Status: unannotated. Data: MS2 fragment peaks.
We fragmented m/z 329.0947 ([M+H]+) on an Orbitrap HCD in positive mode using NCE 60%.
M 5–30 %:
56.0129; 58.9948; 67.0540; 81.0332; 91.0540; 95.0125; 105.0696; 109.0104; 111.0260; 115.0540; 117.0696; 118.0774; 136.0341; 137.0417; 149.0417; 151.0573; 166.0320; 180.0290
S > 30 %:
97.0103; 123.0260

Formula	C17H16N2O3S
Smiles	c1ccsc1C1CCN(C(=O)c2cc(-c3ccco3)on2)CC1
